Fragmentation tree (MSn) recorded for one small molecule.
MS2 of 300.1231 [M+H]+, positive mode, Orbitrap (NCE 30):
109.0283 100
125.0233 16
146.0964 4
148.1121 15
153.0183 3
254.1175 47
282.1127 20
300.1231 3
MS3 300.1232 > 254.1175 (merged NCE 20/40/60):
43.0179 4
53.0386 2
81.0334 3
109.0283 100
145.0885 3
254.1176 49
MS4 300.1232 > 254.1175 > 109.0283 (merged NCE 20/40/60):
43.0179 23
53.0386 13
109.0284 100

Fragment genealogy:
C17H18NO4+ -(CH2O2)-> C16H16NO2+ -(C10H11N)-> C6H5O2+
Q: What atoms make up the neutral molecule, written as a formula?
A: C17H17NO4
Q: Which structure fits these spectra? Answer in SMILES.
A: O=C(O)Cc1occc1C(=O)N1CCc2ccccc2CC1
